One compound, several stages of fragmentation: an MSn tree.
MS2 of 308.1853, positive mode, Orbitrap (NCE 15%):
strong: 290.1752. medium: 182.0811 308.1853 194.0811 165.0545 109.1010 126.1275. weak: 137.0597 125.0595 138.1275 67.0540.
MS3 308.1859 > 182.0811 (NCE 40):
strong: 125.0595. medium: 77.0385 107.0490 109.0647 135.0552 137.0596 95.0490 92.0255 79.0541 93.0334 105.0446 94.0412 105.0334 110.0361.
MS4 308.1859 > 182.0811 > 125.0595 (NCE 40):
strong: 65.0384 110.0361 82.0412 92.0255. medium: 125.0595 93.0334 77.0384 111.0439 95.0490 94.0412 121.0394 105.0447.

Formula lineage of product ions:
C17H26NO4+ -(C8H14O)-> C9H12NO3+ -(C2H3NO)-> C7H9O2+
Q: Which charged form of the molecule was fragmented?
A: [M+H]+
Q: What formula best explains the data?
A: C17H25NO4
Q: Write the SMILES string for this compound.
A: C1CCCCC1C(O)CNC(=O)COc1cccc(OC)c1
